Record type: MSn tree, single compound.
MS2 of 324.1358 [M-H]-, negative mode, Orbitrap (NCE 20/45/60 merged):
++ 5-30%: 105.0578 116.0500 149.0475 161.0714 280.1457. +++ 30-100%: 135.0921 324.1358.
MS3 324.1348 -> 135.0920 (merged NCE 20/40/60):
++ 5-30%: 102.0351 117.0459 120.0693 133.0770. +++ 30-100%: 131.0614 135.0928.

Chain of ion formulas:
C18H18N3O3- -(C10H7NO3)-> C8H11N2-
{"formula": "C18H19N3O3", "smiles": "Cc1ccc(C(=O)O)cc1NCc1ccc2c(c1)n(C)c(=O)n2C", "name": "3-{[(1,3-dimethyl-2-oxo-2,3-dihydro-1H-benzimidazol-5-yl)methyl]amino}-4-methylbenzoic acid"}
